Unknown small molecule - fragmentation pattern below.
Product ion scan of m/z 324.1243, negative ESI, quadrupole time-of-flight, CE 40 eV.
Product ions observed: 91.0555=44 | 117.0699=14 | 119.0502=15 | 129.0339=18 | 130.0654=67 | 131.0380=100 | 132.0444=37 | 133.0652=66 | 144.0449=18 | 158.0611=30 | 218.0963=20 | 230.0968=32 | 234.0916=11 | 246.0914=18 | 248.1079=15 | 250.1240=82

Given [M-H]-, one obtains M = 324.1243 + 1.0073 = 325.1316 Da.
10 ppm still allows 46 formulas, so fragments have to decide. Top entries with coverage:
C19H19NO4 +0.5 ppm, 100%
C12H19N7O2S -1.6 ppm, 100%
C14H20ClN5O2 +3.1 ppm, 100%
Equal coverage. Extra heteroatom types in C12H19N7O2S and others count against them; C19H19NO4 stands (+0.5 ppm, RDBE 11).
Fragment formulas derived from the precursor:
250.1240 C17H16NO-, loss of C2H2O3
230.0968 C17H12N-, loss of C2H6O4
218.0963 C16H12N-, loss of C3H6O4
158.0611 C10H8NO-, loss of C9H10O3
133.0652 C9H9O-, loss of C10H9NO3
131.0380 C8H5NO-, loss of C11H13O3
130.0654 C9H8N-, loss of C10H10O4
129.0339 C9H5O-, loss of C10H13NO3
91.0555 C7H7-, loss of C12H11NO4
The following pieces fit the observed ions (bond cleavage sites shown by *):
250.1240 *Cc1ccccc1C(=O)N1CCc2c(*)cccc2C1
130.0654 *c1cccc2c1CCN(*)C2
91.0555 *Cc1ccccc1*
These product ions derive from COCc1ccccc1C(=O)N1CCc2c(cccc2C(=O)O)C1, molecular formula C19H19NO4.
